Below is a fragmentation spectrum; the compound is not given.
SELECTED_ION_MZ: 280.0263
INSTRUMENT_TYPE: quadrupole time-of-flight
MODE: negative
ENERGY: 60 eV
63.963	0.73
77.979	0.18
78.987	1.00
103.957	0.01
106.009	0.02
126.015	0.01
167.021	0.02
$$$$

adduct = [M-H]-
neutral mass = 281.0333
formula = C10H10F3NO3S
name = 2-(ethanesulfonyl)-N-(2,3,4-trifluorophenyl)acetamide
smiles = C(C)S(=O)(=O)CC(=O)Nc1ccc(F)c(F)c1F
